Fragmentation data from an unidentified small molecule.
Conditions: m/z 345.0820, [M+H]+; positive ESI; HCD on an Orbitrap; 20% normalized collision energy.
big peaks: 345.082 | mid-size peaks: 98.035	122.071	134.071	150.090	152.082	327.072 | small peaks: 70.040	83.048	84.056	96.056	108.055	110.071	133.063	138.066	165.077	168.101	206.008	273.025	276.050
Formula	C13H14F2N4O3S
Smiles	O=S(=O)(NCC1CCC(c2ncn[nH]2)O1)c1ccc(F)cc1F
